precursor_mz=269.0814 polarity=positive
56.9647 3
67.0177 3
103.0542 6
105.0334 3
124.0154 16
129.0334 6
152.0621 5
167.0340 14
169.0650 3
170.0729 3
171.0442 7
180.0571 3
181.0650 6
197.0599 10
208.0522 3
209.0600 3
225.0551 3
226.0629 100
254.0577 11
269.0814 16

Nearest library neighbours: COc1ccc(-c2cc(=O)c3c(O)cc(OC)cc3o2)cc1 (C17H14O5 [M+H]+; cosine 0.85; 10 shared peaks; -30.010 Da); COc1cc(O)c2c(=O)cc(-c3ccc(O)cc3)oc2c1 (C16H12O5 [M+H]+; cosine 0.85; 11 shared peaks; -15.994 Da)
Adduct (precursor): [M+H]+
Give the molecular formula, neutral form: C16H12O4
In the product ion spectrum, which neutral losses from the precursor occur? CH3 (a methyl radical) to 254.0577
Sum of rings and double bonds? 11
Which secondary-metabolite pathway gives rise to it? Shikimates and Phenylpropanoids / Flavonoids / Flavones
Structure, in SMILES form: COc1cc(O)c2c(=O)cc(-c3ccccc3)oc2c1
Common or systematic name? Tectochrysin
Taxa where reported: Kaempferia parviflora, Alpinia oxyphylla, Boesenbergia rotunda and others
Which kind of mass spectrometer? Orbitrap ID-X
Energy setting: NCE 60
